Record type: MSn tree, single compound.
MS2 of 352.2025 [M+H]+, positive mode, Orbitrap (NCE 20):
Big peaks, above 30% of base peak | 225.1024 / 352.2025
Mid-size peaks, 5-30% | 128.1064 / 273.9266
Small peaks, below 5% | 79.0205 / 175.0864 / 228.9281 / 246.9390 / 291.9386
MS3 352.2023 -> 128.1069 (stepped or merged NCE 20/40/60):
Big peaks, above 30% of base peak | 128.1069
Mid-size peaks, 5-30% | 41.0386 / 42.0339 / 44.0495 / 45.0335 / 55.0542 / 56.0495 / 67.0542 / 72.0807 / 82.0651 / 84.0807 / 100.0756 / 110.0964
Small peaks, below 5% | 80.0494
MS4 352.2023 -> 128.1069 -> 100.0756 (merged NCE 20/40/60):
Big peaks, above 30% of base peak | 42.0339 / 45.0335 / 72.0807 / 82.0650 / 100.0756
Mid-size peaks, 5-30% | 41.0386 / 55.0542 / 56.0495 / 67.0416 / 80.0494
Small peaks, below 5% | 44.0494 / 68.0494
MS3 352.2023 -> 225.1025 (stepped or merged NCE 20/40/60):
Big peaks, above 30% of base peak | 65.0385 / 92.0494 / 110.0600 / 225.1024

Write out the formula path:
C21H26N3O2+ -(C14H12N2O)-> C7H14NO+ -(C2H4)-> C5H10NO+
C21H26N3O2+ -(C7H13NO)-> C14H13N2O+
Q: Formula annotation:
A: C21H25N3O2
Q: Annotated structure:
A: Cc1ccc(Cc2ccccn2)cc1NC(=O)N1CCOC2(CCC2)C1
